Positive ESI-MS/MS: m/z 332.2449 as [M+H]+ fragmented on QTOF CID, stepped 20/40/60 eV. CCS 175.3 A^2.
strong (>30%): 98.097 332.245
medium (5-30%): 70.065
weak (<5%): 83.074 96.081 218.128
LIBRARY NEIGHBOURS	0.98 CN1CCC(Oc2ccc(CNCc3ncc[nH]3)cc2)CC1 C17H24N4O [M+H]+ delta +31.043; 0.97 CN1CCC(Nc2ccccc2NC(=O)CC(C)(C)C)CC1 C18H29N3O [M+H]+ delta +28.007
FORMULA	C18H29N5O
RDBE	7
GROUPS	amide, tertiary amine, piperidine, piperazine, pyrimidine
SMILES	C1CN(C)CCC1N1CCN(C(=O)c2cc(C)nc(C)n2)CC1C
NAME	2,4-dimethyl-6-[3-methyl-4-(1-methylpiperidin-4-yl)piperazine-1-carbonyl]pyrimidine
